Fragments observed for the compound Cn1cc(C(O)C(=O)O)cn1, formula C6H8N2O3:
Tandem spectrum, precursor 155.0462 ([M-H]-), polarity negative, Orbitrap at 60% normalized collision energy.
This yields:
44.9977,5 (CHO2-)
50.0032,4 (C3N-)
65.9980,100
67.0058,13
82.0293,34 (C4H4NO-)
93.0088,15 (C4HN2O-)
